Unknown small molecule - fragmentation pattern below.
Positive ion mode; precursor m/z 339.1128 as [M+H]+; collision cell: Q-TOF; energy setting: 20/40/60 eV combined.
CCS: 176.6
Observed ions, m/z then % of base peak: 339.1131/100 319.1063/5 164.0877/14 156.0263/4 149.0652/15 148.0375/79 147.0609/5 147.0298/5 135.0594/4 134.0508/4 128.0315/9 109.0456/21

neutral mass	338.1042
formula	C17H14F4N2O
groups	amide; benzene ring; pyridine; pyrrolidine; trifluoromethyl; aryl fluoride
smiles	O=C(c1ccncc1C(F)(F)F)N1CCC(c2ccc(F)cc2)C1
name	4-[3-(4-fluorophenyl)pyrrolidine-1-carbonyl]-3-(trifluoromethyl)pyridine
